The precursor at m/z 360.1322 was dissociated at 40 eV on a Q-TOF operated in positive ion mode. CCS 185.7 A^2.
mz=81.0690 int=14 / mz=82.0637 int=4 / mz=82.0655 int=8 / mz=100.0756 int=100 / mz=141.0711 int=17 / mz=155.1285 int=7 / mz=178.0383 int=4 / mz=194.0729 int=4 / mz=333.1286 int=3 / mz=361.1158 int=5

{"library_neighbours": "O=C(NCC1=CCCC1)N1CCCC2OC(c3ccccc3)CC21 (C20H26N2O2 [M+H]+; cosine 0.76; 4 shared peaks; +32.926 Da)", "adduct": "[M+Na]+", "candidate_formulas": "C19H19N3O3 (+1.0 ppm), C9H17F2N9O3 (+2.2 ppm), C19H19F4N (-7.1 ppm), C13H24ClN3O5 (+7.5 ppm); 50 CHNOPSFCl formulas within 10 ppm", "formula": "C19H19N3O3", "rdbe": "12", "smiles": "O=C(Cc1ccc2ccccc2c1)NC1(c2ncon2)CCOCC1"}
